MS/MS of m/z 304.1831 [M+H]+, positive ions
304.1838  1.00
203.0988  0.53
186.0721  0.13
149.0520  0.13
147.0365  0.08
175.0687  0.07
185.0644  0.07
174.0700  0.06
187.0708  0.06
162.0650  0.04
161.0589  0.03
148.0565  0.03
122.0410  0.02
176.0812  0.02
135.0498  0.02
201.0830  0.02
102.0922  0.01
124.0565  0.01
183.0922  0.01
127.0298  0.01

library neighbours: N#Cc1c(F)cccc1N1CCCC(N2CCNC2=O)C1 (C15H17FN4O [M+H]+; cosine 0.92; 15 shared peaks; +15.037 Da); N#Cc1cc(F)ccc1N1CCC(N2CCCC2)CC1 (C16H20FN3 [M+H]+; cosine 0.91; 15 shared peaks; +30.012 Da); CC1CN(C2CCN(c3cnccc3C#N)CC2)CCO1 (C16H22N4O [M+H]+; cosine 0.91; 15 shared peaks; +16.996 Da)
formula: C17H22FN3O
precursor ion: C17H23FN3O+
fragments: 203.0988 C12H12FN2+, 186.0721 C12H9FN+, 175.0687 C10H8FN2+, 149.0520 C8H6FN2+, 147.0365 C8H4FN2+
smiles: CC1CN(C2CCN(c3cccc(F)c3C#N)CC2)CCO1
instrument: Bruker timsTOF Pro 2
collision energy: 20/40/60 eV combined
